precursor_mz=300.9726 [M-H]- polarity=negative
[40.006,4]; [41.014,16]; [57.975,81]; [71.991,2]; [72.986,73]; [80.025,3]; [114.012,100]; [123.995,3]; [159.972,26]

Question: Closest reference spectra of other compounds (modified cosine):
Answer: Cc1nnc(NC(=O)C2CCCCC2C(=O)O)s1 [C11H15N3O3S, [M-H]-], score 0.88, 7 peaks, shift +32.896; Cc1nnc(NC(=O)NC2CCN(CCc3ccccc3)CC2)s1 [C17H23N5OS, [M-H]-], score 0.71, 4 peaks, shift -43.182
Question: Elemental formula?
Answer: C10H8Cl2N4OS
Question: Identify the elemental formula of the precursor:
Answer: C10H7Cl2N4OS-
Question: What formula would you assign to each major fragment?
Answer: 41.014 CHN2-, 40.006 CN2-
Question: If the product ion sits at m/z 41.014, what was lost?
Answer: C9H6Cl2N2OS
Question: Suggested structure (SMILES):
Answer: Cc1nnc(NC(=O)Nc2ccc(Cl)c(Cl)c2)s1
Question: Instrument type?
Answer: Orbitrap ID-X
Question: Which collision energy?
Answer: NCE 60
